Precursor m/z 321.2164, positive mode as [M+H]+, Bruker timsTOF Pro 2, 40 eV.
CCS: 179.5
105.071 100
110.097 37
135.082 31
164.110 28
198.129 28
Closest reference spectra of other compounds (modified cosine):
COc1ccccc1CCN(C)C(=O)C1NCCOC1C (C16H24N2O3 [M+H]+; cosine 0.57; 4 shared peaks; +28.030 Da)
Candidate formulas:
C18H28N2O3 (-2.7 ppm), C14H32N4S2 (+7.1 ppm), C9H24F4N8 (+9.7 ppm); 16 CHNOPSFCl formulas within 10 ppm
Molecular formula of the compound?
C18H28N2O3
Structure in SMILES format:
COCc1cccc(CN2CCCC(O)(CC(=O)N(C)C)C2)c1
